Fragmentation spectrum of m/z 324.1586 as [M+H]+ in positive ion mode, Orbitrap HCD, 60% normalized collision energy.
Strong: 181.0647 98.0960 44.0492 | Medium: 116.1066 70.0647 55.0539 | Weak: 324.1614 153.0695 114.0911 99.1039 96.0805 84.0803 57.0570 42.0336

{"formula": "C20H21NO3", "groups": "ester, tertiary amine, benzene ring, piperidine", "smiles": "O1c2ccccc2C(C(=O)OC2CCN(C)CC2)c2ccccc21"}
